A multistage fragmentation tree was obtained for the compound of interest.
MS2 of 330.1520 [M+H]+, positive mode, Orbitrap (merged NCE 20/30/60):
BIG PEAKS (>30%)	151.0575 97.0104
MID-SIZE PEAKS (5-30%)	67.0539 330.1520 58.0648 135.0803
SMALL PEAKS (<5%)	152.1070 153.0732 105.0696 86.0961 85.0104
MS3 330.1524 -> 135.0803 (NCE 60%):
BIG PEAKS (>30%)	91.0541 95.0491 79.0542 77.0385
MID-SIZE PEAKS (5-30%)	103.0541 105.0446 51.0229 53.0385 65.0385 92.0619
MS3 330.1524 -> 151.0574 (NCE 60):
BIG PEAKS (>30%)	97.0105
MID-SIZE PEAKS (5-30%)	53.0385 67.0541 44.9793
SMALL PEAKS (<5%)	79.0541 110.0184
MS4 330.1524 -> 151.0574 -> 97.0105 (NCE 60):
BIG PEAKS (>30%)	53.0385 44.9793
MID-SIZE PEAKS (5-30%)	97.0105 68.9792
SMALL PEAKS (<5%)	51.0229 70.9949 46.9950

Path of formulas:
C19H24NO2S+ -(C10H13NOS)-> C9H11O+
C19H24NO2S+ -(C10H13NO2)-> C9H11S+ -(C4H6)-> C5H5S+
Composition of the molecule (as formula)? C19H23NO2S. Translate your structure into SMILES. C1CCCC1(C(=O)NCCc1cccc(OC)c1)c1cccs1.
